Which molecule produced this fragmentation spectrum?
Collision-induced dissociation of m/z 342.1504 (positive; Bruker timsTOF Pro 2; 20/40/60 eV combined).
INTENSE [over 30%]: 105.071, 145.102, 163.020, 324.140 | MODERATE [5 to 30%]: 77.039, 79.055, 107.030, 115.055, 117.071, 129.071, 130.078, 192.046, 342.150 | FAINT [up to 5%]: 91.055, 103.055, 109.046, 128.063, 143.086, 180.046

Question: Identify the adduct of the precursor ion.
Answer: [M+H]+
Question: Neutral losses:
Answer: H2O (water) to 324.140
Question: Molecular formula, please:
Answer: C20H20FNO3
Question: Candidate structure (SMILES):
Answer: Cc1ccc(CC(CO)CNC(=O)c2cc3cc(F)ccc3o2)cc1
